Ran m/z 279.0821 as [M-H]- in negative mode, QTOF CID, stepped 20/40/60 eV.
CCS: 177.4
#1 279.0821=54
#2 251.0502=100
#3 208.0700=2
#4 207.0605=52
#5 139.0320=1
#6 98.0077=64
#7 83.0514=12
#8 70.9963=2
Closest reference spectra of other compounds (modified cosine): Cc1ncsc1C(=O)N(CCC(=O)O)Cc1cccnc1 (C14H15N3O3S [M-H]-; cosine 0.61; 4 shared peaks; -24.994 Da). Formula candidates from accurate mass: C9H15F2N4O2P (-2.5 ppm), C13H16N2O3S (+4.3 ppm), C8H17ClN6OS (+7.4 ppm); 35 CHNOPSFCl formulas within 10 ppm. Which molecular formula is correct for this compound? C13H16N2O3S. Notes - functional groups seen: carboxylic acid; amide; thiazole. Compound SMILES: Cc1csc(C2(NC(=O)C3CC3C(=O)O)CCC2)n1.
